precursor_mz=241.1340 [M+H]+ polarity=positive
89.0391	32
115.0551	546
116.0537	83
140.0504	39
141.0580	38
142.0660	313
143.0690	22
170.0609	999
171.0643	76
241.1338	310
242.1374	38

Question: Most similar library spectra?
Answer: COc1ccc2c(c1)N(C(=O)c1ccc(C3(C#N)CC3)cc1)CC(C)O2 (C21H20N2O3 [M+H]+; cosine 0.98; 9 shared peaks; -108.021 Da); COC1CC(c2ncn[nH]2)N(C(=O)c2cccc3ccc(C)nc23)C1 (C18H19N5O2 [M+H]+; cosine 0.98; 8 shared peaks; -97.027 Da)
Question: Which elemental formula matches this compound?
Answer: C15H16N2O
Question: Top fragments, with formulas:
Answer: 170.0609 C11H8NO+; 142.0660 C10H8N+; 141.0580 C10H7N+; 140.0504 C10H6N+
Question: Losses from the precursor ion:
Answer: C4H9N (pyrrolidine) to 170.0609
Question: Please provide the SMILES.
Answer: Cc1ccc2cccc(C(=O)N3CCCC3)c2n1
Question: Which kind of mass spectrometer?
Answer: Bruker timsTOF Pro 2
Question: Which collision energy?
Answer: stepped 20/40/60 eV
Question: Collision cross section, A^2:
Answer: 152.2
